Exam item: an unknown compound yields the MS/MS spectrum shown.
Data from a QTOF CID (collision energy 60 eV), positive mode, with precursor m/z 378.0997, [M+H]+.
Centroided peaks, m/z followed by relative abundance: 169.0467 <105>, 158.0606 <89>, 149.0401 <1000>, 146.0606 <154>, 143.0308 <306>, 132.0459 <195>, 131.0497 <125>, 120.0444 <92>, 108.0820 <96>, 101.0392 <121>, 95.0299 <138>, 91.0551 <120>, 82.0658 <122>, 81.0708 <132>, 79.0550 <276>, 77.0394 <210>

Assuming [M+H]+, what neutral mass results? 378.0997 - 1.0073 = 377.0924 Da.
Accurate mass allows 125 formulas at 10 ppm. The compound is C16H18F3NO4S (+4.1 ppm, 7 rings plus double bonds).
Proposed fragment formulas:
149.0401 C9H6FO+, loss of C7H13F2NO3S
146.0606 C9H8NO+, loss of C7H11F3O3S
143.0308 C7H5F2O+, loss of C9H14FNO3S
131.0497 C9H7O+, loss of C7H12F3NO3S
81.0708 C6H9+, loss of C10H10F3NO4S
Match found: C16H18F3NO4S / CC(Oc1ccccc1C(F)(F)F)C(=O)N1CC(C2CS(=O)(=O)C2)C1
